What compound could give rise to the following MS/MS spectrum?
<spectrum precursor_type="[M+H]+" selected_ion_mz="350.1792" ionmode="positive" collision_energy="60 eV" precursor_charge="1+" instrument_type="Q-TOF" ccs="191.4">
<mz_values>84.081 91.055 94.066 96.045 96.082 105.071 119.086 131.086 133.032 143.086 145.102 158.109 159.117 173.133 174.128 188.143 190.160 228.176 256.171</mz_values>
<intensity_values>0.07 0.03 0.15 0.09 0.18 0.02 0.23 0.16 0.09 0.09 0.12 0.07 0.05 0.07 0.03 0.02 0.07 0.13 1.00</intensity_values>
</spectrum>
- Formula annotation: C19H27NO3S
- Assigned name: 3-{2-[4-(3,5-dimethylphenyl)piperidin-1-yl]-2-oxoethyl}-1lambda6-thiolane-1,1-dione
- Structure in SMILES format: Cc1cc(C)cc(C2CCN(C(=O)CC3CCS(=O)(=O)C3)CC2)c1
